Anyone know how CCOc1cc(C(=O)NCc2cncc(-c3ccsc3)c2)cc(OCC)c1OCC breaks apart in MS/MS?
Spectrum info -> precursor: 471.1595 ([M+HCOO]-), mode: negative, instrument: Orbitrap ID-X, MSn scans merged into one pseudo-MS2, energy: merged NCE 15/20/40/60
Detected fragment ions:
44.9976 29
67.0188 41
122.0010 11
123.0088 25
136.0166 5
151.0400 38
152.0478 89
160.0227 6 C9H6NS-
167.0349 17
169.0504 6
180.0792 100 C10H12O3-
208.0742 81 C11H12O4-
215.0286 10 C11H7N2OS-
338.0368 9
367.0761 8 C19H15N2O4S-
425.1538 25 C23H25N2O4S-
